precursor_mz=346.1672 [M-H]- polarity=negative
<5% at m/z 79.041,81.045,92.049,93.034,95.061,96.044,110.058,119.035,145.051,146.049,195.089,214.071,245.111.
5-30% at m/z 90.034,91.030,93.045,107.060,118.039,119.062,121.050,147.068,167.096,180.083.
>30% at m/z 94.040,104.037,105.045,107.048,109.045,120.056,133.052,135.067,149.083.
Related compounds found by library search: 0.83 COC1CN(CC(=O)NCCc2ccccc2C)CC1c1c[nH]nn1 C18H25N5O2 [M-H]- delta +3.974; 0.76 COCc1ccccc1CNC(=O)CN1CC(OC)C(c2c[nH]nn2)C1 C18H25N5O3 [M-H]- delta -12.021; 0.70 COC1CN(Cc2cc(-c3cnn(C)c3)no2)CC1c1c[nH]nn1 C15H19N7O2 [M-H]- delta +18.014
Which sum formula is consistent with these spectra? C17H22FN5O2
In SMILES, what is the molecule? COC1CN(CC(=O)NCc2ccc(C)c(F)c2)CC1c1c[nH]nn1
What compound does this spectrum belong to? N-[(3-fluoro-4-methylphenyl)methyl]-2-[(3S,4S)-3-methoxy-4-(1H-1,2,3-triazol-4-yl)pyrrolidin-1-yl]acetamide
Which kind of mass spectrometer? Bruker timsTOF Pro 2
Energy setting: 60 eV
Collision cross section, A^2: 257.2
